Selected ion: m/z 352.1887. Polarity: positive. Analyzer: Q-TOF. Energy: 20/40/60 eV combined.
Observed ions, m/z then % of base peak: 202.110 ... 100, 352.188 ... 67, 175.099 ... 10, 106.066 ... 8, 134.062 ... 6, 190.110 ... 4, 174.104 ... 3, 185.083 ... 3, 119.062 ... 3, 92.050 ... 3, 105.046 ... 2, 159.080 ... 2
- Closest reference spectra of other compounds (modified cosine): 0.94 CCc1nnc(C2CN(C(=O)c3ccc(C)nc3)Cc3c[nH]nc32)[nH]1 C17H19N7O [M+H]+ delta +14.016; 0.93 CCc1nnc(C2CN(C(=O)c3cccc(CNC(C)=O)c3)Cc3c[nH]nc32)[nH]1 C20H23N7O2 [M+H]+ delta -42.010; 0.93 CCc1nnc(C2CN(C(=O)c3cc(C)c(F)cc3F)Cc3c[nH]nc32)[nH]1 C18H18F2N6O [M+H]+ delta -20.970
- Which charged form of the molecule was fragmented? [M+H]+
- Uncharged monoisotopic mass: 351.1808
- Formula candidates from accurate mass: C18H21N7O (+1.9 ppm), C14H29N3O5S (-3.9 ppm), C17H25N3O5 (+5.7 ppm), C15H25N7OS (-7.7 ppm), C16H31Cl2N3O (-8.5 ppm); 40 CHNOPSFCl formulas within 10 ppm
- Formula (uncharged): C18H21N7O
- RDBE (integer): 12
- Which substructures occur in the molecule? amide, pyridine, pyrazole
- Suggested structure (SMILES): CCc1cncc(C(=O)N2Cc3c[nH]nc3C(c3nnc(CC)[nH]3)C2)c1
